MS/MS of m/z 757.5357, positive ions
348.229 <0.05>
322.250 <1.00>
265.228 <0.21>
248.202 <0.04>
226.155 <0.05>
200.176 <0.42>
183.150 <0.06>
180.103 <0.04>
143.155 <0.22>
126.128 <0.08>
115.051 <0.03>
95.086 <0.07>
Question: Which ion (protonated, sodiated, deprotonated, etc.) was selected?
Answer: [2M+H]+
Question: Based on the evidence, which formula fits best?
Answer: C20H34N4O3
Question: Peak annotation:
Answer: 348.229 C19H30N3O3+, 322.250 C18H32N3O2+, 265.228 C16H29N2O+, 200.176 C10H22N3O+, 183.150 C10H19N2O+, 143.155 C8H19N2+, 126.128 C8H16N+, 95.086 C7H11+
Question: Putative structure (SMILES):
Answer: C12CCC(C(=O)NCC3CCC(CNC(=O)CNC(=O)NC)CC3)CC1C2
Question: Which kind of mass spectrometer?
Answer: Bruker timsTOF Pro 2
Question: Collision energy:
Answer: 60 eV
Question: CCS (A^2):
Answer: 271.9
